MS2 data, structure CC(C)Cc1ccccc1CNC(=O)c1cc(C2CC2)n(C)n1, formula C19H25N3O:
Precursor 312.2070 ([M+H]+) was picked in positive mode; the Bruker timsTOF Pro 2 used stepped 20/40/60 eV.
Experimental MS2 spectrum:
77.039 6
79.055 5
103.055 5
105.071 100
119.086 5
147.117 16
149.071 7
312.208 2
